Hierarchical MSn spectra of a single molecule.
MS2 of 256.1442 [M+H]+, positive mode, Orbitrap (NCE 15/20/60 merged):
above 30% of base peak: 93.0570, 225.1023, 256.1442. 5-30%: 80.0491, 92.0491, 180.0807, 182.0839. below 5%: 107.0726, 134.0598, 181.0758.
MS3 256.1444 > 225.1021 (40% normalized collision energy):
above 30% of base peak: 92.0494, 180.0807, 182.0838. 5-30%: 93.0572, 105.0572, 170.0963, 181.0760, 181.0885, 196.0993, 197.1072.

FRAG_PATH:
C15H18N3O+ -(CH5N)-> C14H13N2O+
- Deduce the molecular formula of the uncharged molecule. C15H17N3O
- Canonical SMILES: CNC(=O)c1ccc(C)c(NCc2ccncc2)c1
